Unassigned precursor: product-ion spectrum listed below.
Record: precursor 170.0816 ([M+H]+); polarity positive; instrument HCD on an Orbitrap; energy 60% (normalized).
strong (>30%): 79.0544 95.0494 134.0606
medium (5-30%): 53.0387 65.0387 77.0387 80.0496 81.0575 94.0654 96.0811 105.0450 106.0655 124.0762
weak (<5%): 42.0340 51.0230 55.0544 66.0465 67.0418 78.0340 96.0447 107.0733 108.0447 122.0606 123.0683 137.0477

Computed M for [M+H]+: 170.0816 - 1.0073 = 169.0743
The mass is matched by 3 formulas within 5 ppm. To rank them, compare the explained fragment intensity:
C8H11NO3 +2.5 ppm, 68%
C6H13F2NS +3.8 ppm, 1%
C5H12FNO4 -4.2 ppm, 0%
Alternative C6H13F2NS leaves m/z 106.0655 unexplained; C8H11NO3 annotates it as C7H8N+.
Fragment-based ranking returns C8H11NO3; error = +2.5 ppm, RDBE = 4.
Working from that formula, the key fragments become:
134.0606 C8H8NO+, loss of two waters (H4O2)
106.0655 C7H8N+, loss of CH4O3
94.0654 C6H8N+, loss of C2H4O3
81.0575 C5H7N+, loss of C3H5O3
80.0496 C5H6N+, loss of C3H6O3
These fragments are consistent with pyridoxine, C8H11NO3 (Cc1ncc(CO)c(CO)c1O).
Compound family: Organoheterocyclic compounds > Pyridines and derivatives > Pyridoxines
